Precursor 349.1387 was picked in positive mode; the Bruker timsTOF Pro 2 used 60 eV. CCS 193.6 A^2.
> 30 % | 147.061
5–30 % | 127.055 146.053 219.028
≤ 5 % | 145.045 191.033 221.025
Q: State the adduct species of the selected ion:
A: [M+H]+
Q: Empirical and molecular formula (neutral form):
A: C18H21FN2O2S
Q: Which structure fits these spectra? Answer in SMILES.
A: Cc1cc(C(=O)N2CCN(CCO)CC2)sc1-c1ccc(F)cc1
